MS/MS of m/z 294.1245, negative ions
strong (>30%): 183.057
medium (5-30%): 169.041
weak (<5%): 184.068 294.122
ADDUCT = [M-H]-
FORMULA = C17H17N3O2
SMILES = c1cccc2c(=O)n(CC(=O)NC3CCCC3)cc(C#N)c12
INSTRUMENT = Bruker timsTOF Pro 2
COLLISION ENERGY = 20 eV
CCS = 196.0
